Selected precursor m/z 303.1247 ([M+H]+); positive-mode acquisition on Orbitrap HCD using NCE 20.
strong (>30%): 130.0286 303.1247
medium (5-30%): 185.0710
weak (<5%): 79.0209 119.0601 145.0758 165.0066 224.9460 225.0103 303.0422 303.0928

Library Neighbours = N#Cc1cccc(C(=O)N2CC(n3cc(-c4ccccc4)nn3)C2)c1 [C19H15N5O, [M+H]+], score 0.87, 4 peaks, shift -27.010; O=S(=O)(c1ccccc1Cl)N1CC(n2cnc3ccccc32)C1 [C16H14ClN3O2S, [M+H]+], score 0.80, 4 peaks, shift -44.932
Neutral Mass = 302.1168
Candidate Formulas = C18H14N4O (+2.2 ppm), C12H21F3O3S (+3.6 ppm), C10H18F4N4S (-4.7 ppm); 24 CHNOPSFCl formulas within 5 ppm
Formula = C18H14N4O
Precursor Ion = C18H15N4O+
Groups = amide; nitrile; benzene ring; imidazole
Smiles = c1c(C#N)cccc1C(=O)N1CC(n2cnc3ccccc32)C1
